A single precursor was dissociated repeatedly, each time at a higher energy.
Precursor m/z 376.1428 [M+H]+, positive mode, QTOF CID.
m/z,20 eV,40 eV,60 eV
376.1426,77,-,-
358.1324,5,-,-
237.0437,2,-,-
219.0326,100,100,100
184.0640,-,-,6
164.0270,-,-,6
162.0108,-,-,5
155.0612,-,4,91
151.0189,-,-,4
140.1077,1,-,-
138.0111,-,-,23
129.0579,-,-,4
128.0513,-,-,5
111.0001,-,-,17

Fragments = 219.0326 C11H8ClN2O+; 155.0612 C10H7N2+; 111.0001 C6H4Cl+
Formula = C19H22ClN3O3
Name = 3-{1-[1-(2-chlorophenyl)-4-methyl-1H-pyrazole-3-carbonyl]piperidin-3-yl}propanoic acid
Smiles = C1CCN(C(=O)c2nn(-c3ccccc3Cl)cc2C)CC1CCC(=O)O
